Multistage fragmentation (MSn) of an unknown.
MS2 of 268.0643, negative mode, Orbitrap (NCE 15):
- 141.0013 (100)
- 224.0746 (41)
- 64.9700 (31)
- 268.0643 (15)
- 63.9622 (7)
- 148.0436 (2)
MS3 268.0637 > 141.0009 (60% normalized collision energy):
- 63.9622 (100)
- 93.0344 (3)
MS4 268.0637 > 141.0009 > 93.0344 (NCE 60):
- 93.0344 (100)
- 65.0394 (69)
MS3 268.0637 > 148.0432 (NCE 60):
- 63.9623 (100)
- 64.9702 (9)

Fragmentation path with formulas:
C12H14NO4S- -(C6H9NO2)-> C6H5O2S- -(OS)-> C6H5O-
C12H14NO4S- -(C7H4O2)-> C5H10NO2S-
Identify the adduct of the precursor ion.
[M-H]-
Assigned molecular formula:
C12H15NO4S
Predicted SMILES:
O=C(O)c1ccccc1S(=O)(=O)N1CCCCC1
